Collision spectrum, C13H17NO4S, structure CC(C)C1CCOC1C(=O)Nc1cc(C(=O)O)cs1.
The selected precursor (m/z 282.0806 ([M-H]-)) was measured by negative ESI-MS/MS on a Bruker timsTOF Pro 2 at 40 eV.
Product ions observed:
<mz_values>238.0921 204.1031 180.1032 173.0629 156.1028 98.0072 96.9992 80.9806</mz_values>
<intensity_values>19 83 100 8 16 20 7 24</intensity_values>
